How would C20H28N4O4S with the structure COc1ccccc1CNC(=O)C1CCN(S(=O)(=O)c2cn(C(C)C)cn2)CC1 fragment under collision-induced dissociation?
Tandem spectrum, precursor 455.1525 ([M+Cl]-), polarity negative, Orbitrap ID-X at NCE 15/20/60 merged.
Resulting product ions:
TALL, 30-100%	371.1062
MEDIUM, 5-30%	64.9701,171.0693,172.0768,186.0798,314.0500,355.0760,455.1527
